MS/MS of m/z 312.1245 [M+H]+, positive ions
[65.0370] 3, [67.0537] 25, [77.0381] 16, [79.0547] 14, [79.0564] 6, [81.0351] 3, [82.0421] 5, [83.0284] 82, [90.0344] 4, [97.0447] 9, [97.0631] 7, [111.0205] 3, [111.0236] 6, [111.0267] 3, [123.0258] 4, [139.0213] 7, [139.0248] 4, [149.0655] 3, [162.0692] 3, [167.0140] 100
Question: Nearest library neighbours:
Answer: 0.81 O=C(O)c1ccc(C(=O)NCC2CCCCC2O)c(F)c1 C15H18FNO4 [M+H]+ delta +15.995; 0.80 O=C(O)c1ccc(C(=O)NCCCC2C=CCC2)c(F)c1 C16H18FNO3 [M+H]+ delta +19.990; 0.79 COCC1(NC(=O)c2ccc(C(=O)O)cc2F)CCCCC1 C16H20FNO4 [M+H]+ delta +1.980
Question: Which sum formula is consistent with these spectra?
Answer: C15H18FNO5
Question: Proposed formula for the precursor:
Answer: C15H19FNO5+
Question: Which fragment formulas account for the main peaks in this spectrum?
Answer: 139.0213 C7H4FO2+; 97.0447 C6H6F+; 79.0547 C6H7+; 77.0381 C6H5+; 67.0537 C5H7+
Question: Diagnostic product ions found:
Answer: 77.0381 = phenyl
Question: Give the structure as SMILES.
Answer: COCC1(NC(=O)c2ccc(C(=O)O)cc2F)CCOCC1
Question: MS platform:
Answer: Bruker timsTOF Pro 2
Question: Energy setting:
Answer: 60 eV
Question: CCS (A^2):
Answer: 167.8
